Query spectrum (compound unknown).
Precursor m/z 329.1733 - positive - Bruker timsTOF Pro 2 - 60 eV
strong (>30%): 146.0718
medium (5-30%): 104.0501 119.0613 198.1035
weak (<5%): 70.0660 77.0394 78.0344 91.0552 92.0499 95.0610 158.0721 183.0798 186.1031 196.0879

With [M+H]+ as the ion type, we get M = 329.1733 - 1.0073 = 328.1660.
formula_candidates=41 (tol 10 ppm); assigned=C16H20N6O2; error=+3.8 ppm; rdbe=10
Product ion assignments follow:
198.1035 C12H12N3+, loss of C4H9N3O2
146.0718 C8H8N3+, loss of C8H13N3O2
119.0613 C7H7N2+, loss of C9H14N4O2
104.0501 C7H6N+, loss of C9H15N5O2
77.0394 C6H5+, loss of C10H16N6O2; phenyl
70.0660 C4H8N+, loss of C12H13N5O2; pyrrolinium (proline/pyrrolidine immonium)
Here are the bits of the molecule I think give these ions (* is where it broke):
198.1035 *CCCC(*)c1nc(-c2ccccc2)n[nH]1
146.0718 *c1nc(-c2ccccc2)n[nH]1
77.0394 *c1ccccc1
70.0660 *C1CCCN1*
Everything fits {1-oxo-1-[2-(3-phenyl-1H-1,2,4-triazol-5-yl)pyrrolidin-1-yl]propan-2-yl}urea, C16H20N6O2, SMILES CC(NC(N)=O)C(=O)N1CCCC1c1nc(-c2ccccc2)n[nH]1.
